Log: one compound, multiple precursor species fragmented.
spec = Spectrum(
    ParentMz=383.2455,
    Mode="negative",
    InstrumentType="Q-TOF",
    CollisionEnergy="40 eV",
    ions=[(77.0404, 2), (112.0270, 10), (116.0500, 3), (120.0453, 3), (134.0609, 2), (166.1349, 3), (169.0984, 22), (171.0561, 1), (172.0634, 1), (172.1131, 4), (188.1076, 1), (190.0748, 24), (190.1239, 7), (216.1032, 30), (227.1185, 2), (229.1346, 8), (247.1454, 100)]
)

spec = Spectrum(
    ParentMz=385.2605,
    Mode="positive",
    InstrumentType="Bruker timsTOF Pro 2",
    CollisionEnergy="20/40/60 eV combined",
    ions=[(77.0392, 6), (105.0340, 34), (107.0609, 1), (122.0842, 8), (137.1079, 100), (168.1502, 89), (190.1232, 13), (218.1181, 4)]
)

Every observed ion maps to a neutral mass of 384.2528 from 383.2455 as [M-H]-, 384.2532 from 385.2605 as [M+H]+.
{"formula": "C22H32N4O2", "fragments": "from the [M-H]- precursor, 247.1454 C14H19N2O2-, 229.1346 C14H17N2O-, 216.1032 C13H14NO2-, 190.0748 C10H10N2O2-, 169.0984 C8H13N2O2-", "smiles": "CCC(C)C(NC(=O)c1ccccc1)C(=O)N(C)Cc1cc(C(C)(C)C)[nH]n1"}
